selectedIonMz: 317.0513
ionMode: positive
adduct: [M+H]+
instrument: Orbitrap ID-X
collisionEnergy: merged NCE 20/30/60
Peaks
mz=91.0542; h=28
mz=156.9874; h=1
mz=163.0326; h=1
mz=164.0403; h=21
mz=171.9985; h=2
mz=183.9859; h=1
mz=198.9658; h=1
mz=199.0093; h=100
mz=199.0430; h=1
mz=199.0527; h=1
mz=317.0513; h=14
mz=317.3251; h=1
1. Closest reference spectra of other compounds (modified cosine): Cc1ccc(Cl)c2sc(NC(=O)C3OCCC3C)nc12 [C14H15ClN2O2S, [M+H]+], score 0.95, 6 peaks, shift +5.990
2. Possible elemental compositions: C9H13FO11 (-0.5 ppm), C16H13ClN2OS (+1.0 ppm), C14H15ClFO3P (+2.8 ppm); 40 CHNOPSFCl formulas within 5 ppm
3. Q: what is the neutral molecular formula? C16H13ClN2OS
4. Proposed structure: Cc1cc2sc(NC(=O)Cc3ccccc3)nc2cc1Cl
